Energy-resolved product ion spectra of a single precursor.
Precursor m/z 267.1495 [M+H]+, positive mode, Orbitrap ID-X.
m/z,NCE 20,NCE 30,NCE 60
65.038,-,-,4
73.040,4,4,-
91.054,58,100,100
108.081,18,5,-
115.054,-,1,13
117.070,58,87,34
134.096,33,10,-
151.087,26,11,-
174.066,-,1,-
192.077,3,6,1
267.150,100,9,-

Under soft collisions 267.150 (C17H19N2O+) leads; under hard collisions 91.054 (C7H7+) leads.
1. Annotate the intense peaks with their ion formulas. 151.087 C8H11N2O+, 134.096 C9H12N+, 117.070 C9H9+, 115.054 C9H7+, 108.081 C7H10N+, 91.054 C7H7+
2. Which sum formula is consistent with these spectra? C17H18N2O
3. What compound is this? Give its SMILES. O=C(NCc1ccccc1)NC1Cc2ccccc2C1
4. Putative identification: 1-benzyl-3-(2,3-dihydro-1H-inden-2-yl)urea
